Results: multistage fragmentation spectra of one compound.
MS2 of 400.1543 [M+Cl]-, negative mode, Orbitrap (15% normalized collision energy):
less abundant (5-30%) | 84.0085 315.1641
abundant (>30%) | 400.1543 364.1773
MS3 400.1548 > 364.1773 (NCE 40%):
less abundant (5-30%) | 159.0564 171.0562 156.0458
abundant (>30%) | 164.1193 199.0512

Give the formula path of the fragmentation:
C20H23ClN5O2- -(ClH)-> C20H22N5O2-
{"formula": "C20H23N5O2", "smiles": "Cc1cc(C2CCCN(C(=O)Cn3cc(C(N)=O)c4ccccc43)C2)n[nH]1"}
